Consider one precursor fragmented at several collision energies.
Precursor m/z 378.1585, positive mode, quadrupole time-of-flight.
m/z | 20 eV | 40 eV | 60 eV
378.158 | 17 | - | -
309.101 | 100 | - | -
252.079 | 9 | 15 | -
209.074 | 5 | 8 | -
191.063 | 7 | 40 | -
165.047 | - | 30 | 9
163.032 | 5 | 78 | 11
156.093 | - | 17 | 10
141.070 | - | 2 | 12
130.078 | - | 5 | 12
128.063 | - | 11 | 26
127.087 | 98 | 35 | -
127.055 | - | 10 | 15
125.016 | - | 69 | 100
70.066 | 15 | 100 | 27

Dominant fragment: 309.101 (C15H18ClN2O3+) at low energy, 125.016 (C7H6Cl+) at high energy.
{"adduct": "[M+H]+", "formula": "C19H24ClN3O3", "smiles": "O=C(NCC1(c2cccc(Cl)c2)CCOCC1)N1CC(=O)N(C2CC2)C1"}
